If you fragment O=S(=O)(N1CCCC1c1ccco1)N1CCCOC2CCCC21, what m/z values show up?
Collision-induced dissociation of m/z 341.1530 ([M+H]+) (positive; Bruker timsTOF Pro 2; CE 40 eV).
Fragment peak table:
>30% at m/z 77.039 [C6H5+], 79.054 [C6H7+], 91.055 [C7H7+], 93.070 [C7H9+], 96.081 [C6H10N+], 97.089 [C6H11N+], 103.055 [C8H7+], 107.050 [C7H7O+], 110.061 [C6H8NO+], 112.076 [C6H10NO+], 117.025 [C4H7NOS+], 121.065 [C8H9O+], 136.076 [C8H10NO+], 138.092 [C8H12NO+], 140.107 [C8H14NO+], 142.123 [C8H16NO+].
5-30% at m/z 81.034 [C5H5O+], 98.096 [C6H12N+], 124.112 [C8H14N+].
